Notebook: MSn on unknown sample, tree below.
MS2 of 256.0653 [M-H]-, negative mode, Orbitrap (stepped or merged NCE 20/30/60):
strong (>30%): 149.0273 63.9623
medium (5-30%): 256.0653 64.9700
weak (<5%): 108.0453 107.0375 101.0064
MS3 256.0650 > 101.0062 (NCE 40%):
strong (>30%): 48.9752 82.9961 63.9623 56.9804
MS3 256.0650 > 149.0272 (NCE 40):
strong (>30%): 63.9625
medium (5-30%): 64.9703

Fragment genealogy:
C11H14NO4S- -(C7H9NO3)-> C4H5OS-
C11H14NO4S- -(C6H5NO)-> C5H9O3S-
Which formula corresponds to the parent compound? C11H15NO4S. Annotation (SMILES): O=S(=O)(CC1CCCO1)Nc1ccccc1O.
